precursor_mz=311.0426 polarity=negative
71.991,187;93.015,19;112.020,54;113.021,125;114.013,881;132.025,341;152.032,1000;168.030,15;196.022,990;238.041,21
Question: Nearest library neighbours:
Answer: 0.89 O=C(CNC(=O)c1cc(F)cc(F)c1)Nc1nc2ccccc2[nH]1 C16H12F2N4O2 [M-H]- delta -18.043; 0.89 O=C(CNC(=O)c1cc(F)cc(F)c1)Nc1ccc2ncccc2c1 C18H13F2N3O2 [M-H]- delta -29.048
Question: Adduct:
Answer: [M-H]-
Question: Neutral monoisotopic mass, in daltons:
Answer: 312.0493
Question: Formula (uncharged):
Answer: C12H10F2N4O2S
Question: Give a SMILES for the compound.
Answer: Cc1nsc(NC(=O)CNC(=O)c2cc(F)cc(F)c2)n1
Question: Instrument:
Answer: Bruker timsTOF Pro 2
Question: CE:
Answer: 40 eV
Question: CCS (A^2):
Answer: 168.5
